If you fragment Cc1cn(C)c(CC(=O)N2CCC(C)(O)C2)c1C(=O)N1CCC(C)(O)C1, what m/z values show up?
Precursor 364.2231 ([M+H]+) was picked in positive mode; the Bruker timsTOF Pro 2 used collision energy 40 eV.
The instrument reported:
136.0762:100[C8H10NO+] 263.1394:50[C14H19N2O3+] 164.0709:24[C9H10NO2+] 235.1446:14[C13H19N2O2+] 152.0712:8 235.1079:7[C12H15N2O3+] 162.0554:7[C9H8NO2+] 207.1131:3[C11H15N2O2+] 100.0764:3[C5H10NO+] 84.0815:3[C5H10N+]
Ion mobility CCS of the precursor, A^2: 191.9
